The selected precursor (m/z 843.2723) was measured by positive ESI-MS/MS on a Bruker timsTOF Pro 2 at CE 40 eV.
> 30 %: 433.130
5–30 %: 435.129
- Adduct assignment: [2M+Na]+
- Based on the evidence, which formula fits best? C21H22N4O3S
- Fragment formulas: 433.130 C21H22N4NaO3S+
